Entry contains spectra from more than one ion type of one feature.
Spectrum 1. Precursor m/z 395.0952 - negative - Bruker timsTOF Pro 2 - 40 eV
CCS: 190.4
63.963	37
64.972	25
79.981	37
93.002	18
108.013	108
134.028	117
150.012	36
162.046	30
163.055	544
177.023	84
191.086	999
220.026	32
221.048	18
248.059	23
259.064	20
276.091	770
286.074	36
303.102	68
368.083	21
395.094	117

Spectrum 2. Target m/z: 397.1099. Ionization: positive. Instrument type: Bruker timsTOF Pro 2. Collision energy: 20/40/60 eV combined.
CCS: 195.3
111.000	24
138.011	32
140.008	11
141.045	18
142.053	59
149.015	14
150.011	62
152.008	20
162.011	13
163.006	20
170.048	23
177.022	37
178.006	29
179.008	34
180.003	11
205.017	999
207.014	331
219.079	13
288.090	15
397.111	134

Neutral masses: 396.1025 from 395.0952 as [M-H]-, 396.1026 from 397.1099 as [M+H]+.
Q: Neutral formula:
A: C17H21ClN4O3S
Q: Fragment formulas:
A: from the [M+H]+ precursor, 205.017 C10H6ClN2O+, 177.022 C9H6ClN2+
Q: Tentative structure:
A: N1(C(=O)c2cnn(-c3ccc(Cl)cc3)c2)CCC(NS(=O)(=O)CC)CC1
